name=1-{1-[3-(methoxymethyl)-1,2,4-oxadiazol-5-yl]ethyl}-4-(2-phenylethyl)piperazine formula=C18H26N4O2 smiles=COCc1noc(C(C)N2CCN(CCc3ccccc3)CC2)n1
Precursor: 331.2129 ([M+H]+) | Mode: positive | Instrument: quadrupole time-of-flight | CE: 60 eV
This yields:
strong (>30%): 105.070
medium (5-30%): 77.039 79.055 84.081 97.077 103.055 111.092 160.112
